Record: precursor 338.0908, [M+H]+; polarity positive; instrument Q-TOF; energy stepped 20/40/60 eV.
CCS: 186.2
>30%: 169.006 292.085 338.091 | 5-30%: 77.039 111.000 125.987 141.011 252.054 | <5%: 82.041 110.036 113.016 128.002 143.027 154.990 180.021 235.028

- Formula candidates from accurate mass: C15H16ClN3O4 (+1.7 ppm), C17H7N9 (+3.2 ppm), C12H20Cl2F3NO2 (+3.6 ppm), C14H16F4NO2P (-5.8 ppm); 84 CHNOPSFCl formulas within 10 ppm
- Elemental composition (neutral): C15H16ClN3O4
- Which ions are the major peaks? 292.085 C14H15ClN3O2+; 252.054 C11H11ClN3O2+; 169.006 C8H6ClO2+
- Class-specific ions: 77.039 = phenyl
- Inferred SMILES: c1c(NC(=O)c2ccc(Cl)c(OC)c2)cnn1C(C)(C)C(=O)O
